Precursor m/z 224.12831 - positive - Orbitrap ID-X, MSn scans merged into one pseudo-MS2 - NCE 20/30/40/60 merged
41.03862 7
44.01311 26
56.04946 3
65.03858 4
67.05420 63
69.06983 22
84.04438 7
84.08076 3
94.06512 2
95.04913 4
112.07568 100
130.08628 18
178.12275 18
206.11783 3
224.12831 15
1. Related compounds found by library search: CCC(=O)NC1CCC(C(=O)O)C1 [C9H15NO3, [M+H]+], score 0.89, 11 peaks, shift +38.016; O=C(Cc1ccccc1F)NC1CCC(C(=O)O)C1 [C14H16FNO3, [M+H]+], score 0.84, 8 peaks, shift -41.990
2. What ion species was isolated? [M+H]+
3. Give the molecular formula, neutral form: C12H17NO3
4. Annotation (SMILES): C1C=CCC1C(=O)NC1CCC(C(=O)O)C1
